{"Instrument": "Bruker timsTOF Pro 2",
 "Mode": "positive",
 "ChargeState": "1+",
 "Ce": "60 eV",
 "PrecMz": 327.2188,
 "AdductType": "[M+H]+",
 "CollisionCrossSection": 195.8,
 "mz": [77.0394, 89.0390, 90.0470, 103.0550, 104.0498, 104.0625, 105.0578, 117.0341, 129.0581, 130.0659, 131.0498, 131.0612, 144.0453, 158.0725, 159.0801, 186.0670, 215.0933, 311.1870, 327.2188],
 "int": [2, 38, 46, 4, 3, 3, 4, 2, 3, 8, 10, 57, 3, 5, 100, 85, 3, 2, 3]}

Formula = C19H26N4O
Name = 1-(3,3,5,5-tetramethylpiperidin-1-yl)-2-[4-(4H-1,2,4-triazol-4-yl)phenyl]ethan-1-one
Smiles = CC1(C)CN(C(=O)Cc2ccc(-n3cnnc3)cc2)CC(C)(C)C1
